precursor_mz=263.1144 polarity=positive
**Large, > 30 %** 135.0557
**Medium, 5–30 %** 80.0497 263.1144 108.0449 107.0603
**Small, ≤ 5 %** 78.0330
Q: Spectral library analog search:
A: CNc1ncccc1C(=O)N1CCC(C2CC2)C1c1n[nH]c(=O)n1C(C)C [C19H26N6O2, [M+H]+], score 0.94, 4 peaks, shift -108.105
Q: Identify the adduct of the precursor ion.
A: [M+H]+
Q: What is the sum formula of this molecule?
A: C12H14N4O3
Q: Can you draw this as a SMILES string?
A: c1(CC)ncncc1C(=O)NC1CCC(=O)NC1=O
Q: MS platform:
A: Bruker timsTOF Pro 2
Q: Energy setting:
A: 20/40/60 eV combined
Q: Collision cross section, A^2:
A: 164.9
